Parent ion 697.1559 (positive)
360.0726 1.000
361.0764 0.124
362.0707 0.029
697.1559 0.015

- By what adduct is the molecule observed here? [2M+Na]+
- what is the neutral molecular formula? C15H16ClN3O4
- Instrument: Bruker timsTOF Pro 2
- Collision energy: 20 eV
- CCS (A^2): 245.4
